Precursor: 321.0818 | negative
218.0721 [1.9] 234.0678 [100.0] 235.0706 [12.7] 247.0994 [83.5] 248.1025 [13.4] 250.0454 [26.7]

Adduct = [M-H]-
Formula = C17H14N4OS
Fragments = 250.0454 C14H8N3S-
Smiles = CNC(=O)CSc1nc2ccccc2c2nc3ccccc3n12
Instrument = Bruker timsTOF Pro 2
Collision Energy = 20 eV
Ccs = 171.6
